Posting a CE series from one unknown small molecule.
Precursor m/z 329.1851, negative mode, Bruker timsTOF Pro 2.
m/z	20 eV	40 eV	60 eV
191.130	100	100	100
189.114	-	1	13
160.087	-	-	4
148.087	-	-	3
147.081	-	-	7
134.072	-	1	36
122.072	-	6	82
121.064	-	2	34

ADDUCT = [M-H]-
FRAGMENTS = 191.130 C10H15N4-, 189.114 C10H13N4-, 134.072 C7H8N3-, 122.072 C6H8N3-
FORMULA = C15H22N8O
SMILES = Cn1cnc(CNC(=O)N2CCCC(c3n[nH]c(C4CC4)n3)C2)n1
